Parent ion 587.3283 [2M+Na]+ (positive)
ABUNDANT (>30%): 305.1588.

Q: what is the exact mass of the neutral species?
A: 282.1692
Q: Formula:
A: C13H22N4O3
Q: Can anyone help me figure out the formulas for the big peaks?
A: 305.1588 C13H22N4NaO3+
Q: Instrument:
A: Bruker timsTOF Pro 2
Q: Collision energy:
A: 40 eV
Q: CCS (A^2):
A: 245.8
